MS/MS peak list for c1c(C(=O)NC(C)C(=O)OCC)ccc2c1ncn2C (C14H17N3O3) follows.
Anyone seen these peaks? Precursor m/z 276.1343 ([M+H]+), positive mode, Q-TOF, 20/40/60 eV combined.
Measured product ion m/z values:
30-100% | 132.0688 202.0984 276.1351
5-30% | 131.0611 176.0826 204.1137 248.1039
